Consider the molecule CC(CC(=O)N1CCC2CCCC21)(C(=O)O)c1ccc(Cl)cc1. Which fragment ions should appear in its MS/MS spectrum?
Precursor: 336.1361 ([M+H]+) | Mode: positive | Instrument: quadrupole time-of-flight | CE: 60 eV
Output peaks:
67.0549	206	C5H7+
77.0391	71	C6H5+
79.0550	50	C6H7+
81.0706	128	C6H9+
91.0550	82	C7H7+
93.0704	243	C7H9+
95.0861	999	C7H11+
109.0652	65	C7H9O+
110.0965	80	C7H12N+
112.1125	30	C7H14N+
125.0155	35	C7H6Cl+
138.0920	135	C8H12NO+
